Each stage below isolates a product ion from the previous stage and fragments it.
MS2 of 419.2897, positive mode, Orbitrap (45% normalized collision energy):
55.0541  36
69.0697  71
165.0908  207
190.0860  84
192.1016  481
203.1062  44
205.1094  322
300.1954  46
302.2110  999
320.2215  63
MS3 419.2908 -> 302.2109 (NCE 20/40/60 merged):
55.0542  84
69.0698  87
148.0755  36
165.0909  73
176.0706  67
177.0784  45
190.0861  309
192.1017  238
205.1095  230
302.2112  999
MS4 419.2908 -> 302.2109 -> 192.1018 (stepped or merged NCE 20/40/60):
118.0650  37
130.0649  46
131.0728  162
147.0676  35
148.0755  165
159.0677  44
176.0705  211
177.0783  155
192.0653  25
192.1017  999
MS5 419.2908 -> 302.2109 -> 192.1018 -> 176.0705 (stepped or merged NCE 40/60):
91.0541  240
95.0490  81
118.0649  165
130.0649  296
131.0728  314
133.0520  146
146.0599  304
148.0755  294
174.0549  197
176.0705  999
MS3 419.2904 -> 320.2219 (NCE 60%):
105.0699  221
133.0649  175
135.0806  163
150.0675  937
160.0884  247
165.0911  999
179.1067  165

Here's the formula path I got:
C24H39N2O4+ -(C5H11NO2)-> C19H28NO2+ -(C8H14)-> C11H14NO2+ -(CH4)-> C10H10NO2+
C24H39N2O4+ -(C5H9NO)-> C19H30NO3+
Precursor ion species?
[M+H]+
Q: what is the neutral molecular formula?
C24H38N2O4
Putative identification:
Valbenazine
Tentative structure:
COc1cc2c(cc1OC)C1CC(OC(=O)C(N)C(C)C)C(CC(C)C)CN1CC2
